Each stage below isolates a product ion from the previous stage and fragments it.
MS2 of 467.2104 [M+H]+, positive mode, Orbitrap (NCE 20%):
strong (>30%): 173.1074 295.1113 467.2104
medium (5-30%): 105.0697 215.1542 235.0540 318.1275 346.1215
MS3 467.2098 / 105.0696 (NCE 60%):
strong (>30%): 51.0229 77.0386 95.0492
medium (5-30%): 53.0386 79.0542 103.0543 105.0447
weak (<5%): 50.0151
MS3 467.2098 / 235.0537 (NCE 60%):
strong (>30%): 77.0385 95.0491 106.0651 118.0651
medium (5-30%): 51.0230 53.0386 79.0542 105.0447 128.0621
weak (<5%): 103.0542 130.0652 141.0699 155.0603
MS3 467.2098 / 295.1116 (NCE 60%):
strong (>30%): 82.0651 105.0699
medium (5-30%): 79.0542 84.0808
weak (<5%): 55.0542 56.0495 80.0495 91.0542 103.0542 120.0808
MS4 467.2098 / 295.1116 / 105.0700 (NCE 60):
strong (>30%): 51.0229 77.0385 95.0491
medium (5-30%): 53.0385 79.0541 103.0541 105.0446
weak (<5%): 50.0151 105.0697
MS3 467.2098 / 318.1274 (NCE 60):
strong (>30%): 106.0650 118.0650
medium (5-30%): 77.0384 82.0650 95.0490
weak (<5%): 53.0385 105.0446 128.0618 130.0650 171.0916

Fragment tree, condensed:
C25H31N4O3S+, minus C17H22N4O3S gives C8H9+
C25H31N4O3S+, minus C14H20N2O gives C11H11N2O2S+
Molecular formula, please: C25H30N4O3S. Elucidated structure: Cc1nn(-c2ccccc2)c(C)c1S(=O)(=O)N1CCC(C(=O)NCCc2ccccc2)CC1.
